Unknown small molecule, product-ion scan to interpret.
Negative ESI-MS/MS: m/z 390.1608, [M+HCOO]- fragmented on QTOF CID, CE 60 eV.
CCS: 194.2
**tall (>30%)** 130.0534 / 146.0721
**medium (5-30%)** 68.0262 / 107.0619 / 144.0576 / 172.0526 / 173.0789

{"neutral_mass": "345.1623", "precursor_ion": "C18H24N5O3S-", "fragments": "146.0721 C8H8N3-; 144.0576 C8H6N3-; 130.0534 C8H6N2-; 107.0619 C6H7N2-; 68.0262 C2H2N3-", "formula": "C17H23N5OS", "rdbe": "9", "groups": "urea, thioether, benzene ring", "smiles": "CCSC1CCC(NC(=O)NCc2cccc(-n3cncn3)c2)C1"}
